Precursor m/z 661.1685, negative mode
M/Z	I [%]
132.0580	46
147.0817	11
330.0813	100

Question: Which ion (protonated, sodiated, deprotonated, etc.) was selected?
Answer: [2M-H]-
Question: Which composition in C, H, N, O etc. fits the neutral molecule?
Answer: C17H17NO4S
Question: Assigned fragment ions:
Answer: 330.0813 C17H16NO4S-; 147.0817 C10H11O-; 132.0580 C9H8O-
Question: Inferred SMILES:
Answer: COc1ccc(C2C(C(=O)O)CC(=O)N2Cc2ccsc2)cc1
Question: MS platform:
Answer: Bruker timsTOF Pro 2
Question: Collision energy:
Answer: 20/40/60 eV combined
Question: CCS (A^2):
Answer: 251.4
